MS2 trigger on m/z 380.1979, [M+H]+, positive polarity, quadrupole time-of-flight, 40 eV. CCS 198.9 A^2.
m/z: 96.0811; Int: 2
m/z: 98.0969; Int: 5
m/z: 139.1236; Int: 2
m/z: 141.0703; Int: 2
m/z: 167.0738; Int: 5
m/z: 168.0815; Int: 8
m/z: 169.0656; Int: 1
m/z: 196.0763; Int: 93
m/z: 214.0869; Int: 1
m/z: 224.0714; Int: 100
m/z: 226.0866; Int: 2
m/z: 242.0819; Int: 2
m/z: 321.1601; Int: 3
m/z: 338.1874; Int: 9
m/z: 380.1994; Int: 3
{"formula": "C22H25N3O3", "groups": "amide, benzene ring, pyridine, piperidine", "smiles": "CC(=O)NCC1CCCN(C(=O)c2cncc(-c3ccc4c(c3)CCO4)c2)C1"}
